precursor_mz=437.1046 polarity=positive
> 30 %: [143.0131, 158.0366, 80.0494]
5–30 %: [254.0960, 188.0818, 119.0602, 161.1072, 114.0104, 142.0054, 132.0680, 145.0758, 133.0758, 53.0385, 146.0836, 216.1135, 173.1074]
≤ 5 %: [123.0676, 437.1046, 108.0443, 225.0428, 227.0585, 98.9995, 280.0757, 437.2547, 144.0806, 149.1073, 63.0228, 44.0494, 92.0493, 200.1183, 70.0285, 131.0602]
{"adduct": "[M+H]+", "formula": "C19H21ClN4O4S", "fragments": "254.0960 C11H16N3O2S+; 188.0818 C10H10N3O+; 158.0366 C7H9ClNO+", "smiles": "S1(=O)(=O)N(CCNC(=O)Nc2cc(Cl)ccc2OC)c2ccccc2N1C1CC1", "instrument": "Orbitrap ID-X, MSn scans merged into one pseudo-MS2", "collision_energy": "NCE 15/20/40/60 merged"}
